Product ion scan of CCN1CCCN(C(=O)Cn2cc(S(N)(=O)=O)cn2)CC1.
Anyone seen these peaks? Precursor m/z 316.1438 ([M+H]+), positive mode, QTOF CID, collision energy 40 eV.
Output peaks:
major [over 30%]: 160.0180
moderate [5 to 30%]: 84.0809 126.1157 129.1391 180.0777 188.0135 214.0301 228.0445 242.0597 245.0704 273.1016 299.1168
